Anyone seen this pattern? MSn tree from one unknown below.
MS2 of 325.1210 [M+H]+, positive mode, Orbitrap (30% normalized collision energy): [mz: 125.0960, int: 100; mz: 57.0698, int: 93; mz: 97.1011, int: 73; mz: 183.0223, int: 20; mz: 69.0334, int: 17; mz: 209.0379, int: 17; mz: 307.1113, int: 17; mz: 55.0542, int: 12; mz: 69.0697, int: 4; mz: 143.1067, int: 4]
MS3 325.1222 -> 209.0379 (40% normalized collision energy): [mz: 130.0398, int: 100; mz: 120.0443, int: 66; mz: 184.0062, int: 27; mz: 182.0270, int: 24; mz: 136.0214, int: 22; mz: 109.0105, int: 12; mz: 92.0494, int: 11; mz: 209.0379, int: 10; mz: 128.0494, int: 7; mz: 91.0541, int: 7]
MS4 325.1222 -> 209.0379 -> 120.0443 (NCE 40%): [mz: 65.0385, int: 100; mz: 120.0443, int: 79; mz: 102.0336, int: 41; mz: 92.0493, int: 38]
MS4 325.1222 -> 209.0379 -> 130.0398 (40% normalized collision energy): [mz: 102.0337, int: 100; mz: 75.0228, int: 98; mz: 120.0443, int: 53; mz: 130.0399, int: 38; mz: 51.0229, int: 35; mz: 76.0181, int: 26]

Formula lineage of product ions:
C15H21N2O4S+ -(C6H12O2)-> C9H9N2O2S+
1. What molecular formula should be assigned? C15H20N2O4S
2. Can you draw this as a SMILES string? CC(C)(C)CC(CC(=O)O)NS(=O)(=O)c1ccccc1C#N
